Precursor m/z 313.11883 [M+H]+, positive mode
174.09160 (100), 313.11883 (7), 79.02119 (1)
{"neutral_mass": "312.1110", "candidate_formulas": "C17H22ClFS (+0.2 ppm), C17H16N2O4 (+1.8 ppm), C10H13F5N6 (-2.0 ppm); 23 CHNOPSFCl formulas within 5 ppm", "formula": "C17H16N2O4", "fragments": "174.09160 C11H12NO+", "rdbe": "11", "smiles": "COc1ccc2[nH]cc(CCNC(=O)c3cc(=O)cco3)c2c1", "name": "Piromelatine", "instrument": "Orbitrap ID-X", "collision_energy": "20% (normalized)"}
